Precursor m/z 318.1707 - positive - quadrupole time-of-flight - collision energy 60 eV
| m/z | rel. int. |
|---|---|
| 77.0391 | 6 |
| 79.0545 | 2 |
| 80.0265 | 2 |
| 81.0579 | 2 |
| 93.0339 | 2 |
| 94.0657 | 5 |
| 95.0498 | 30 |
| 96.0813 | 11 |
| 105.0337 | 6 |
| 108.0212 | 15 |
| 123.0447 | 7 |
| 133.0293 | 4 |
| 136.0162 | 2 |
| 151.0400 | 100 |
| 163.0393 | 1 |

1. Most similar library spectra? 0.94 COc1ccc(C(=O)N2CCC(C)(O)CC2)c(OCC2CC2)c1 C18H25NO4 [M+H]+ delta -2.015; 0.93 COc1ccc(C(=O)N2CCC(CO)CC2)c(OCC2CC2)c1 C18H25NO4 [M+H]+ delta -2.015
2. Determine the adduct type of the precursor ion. [M+H]+
3. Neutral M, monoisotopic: 317.1627
4. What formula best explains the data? C18H23NO4
5. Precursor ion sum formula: C18H24NO4+
6. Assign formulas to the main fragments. 151.0400 C8H7O3+; 123.0447 C7H7O2+; 108.0212 C6H4O2+; 105.0337 C7H5O+; 96.0813 C6H10N+; 95.0498 C6H7O+; 94.0657 C6H8N+; 77.0391 C6H5+
7. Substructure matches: amide; alcohol; methoxy; benzene ring; pyrrolidine
8. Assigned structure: COc1ccc(C(=O)N2CC(O)C3(CC3)C2)c(OCC2CC2)c1
